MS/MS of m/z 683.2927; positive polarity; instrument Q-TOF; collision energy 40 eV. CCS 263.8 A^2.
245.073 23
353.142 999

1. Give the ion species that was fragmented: [2M+Na]+
2. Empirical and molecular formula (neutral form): C17H22N4OS
3. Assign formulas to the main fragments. 353.142 C17H22N4NaOS+
4. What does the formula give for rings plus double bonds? 9
5. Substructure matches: amide; pyridine; piperidine; thiazole
6. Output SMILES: Cc1cccnc1NC(=O)C1CCCN(c2nc(C)c(C)s2)C1
